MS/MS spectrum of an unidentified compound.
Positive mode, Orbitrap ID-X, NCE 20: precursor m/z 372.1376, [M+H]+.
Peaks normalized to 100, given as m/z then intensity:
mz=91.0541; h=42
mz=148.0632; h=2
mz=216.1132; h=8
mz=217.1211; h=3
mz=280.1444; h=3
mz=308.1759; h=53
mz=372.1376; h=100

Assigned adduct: [M+H]+. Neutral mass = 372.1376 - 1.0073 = 371.1303 Da.
Formula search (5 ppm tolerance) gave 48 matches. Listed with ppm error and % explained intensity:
C19H21N3O3S -0.1 ppm, 100%
C13H22N7O2PS +2.7 ppm, 100%
C16H22FN3O4S -3.2 ppm, 100%
Tie-break: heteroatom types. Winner C19H21N3O3S (-0.1 ppm, RDBE 11); runner-up C13H22N7O2PS needs more element kinds.
Annotated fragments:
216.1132 C12H14N3O+, loss of C7H8O2S
91.0541 C7H7+, loss of C12H15N3O3S; benzyl/tropylium
For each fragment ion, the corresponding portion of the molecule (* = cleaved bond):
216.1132 *N(C)C1CCN(c2nc3ccccc3o2)C1
91.0541 *Cc1ccccc1
The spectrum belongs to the C19H21N3O3S compound CN(C1CCN(c2nc3ccccc3o2)C1)S(=O)(=O)Cc1ccccc1.
